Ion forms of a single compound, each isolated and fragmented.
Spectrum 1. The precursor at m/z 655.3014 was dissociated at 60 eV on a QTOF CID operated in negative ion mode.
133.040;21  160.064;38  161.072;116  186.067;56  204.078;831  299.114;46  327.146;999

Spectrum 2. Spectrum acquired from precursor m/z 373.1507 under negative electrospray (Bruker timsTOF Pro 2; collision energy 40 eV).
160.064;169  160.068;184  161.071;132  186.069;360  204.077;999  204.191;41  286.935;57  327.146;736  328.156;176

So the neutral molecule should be 328.1543 from 655.3014 as [2M-H]-; 328.1525 from 373.1507 as [M+HCOO]-.
What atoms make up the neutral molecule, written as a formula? C17H20N4O3. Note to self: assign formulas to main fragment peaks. from the [2M-H]- precursor, 327.146 C17H19N4O3-; 299.114 C15H15N4O3-; 204.078 C10H10N3O2-; 186.067 C10H8N3O-; 161.072 C9H9N2O-. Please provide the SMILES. CCn1c(=O)[nH]c2cc(C(=O)NC(C)c3c(C)noc3C)ccc21.
